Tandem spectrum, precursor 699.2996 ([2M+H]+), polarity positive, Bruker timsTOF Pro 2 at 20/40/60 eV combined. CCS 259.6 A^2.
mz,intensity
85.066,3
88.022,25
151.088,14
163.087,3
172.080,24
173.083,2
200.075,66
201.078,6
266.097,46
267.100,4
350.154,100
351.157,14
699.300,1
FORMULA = C17H23N3O3S
SMILES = CCC(C)C(=O)N1CSCC1C(=O)Nc1ccc(C(=O)NC)cc1
NAME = 3-(2-methylbutanoyl)-N-[4-(methylcarbamoyl)phenyl]-1,3-thiazolidine-4-carboxamide
